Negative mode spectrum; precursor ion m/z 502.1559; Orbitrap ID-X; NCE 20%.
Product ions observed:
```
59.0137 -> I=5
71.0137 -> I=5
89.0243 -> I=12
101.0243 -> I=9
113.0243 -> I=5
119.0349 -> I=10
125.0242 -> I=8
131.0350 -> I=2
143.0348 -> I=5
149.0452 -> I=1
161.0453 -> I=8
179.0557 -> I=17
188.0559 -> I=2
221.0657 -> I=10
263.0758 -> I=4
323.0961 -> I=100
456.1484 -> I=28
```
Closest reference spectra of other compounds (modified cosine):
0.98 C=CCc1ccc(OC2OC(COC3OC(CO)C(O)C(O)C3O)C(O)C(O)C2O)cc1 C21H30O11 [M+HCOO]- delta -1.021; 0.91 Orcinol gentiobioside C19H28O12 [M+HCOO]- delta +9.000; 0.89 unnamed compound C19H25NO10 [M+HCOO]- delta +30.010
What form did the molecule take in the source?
[M+HCOO]-
Monoisotopic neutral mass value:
457.1584
Formula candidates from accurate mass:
C14H28N5O10P (+0.7 ppm), C20H27NO11 (-1.6 ppm), C23H30Cl2FNO3 (-2.1 ppm), C22H27ClF3N3S (+2.3 ppm), C22H22ClF2N7 (-3.6 ppm); 115 CHNOPSFCl formulas within 5 ppm
Which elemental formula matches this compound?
C20H27NO11
Characteristic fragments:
113.0243 = hexuronic-acid or hexose ring fragment, 59.0137 = acetate or sugar cross-ring ion
Biosynthetic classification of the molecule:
Amino acids and Peptides > Amino acid glycosides
Which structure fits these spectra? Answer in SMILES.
C(#N)C(OC1OC(COC2OC(CO)C(O)C(O)C2O)C(O)C(O)C1O)c1ccccc1
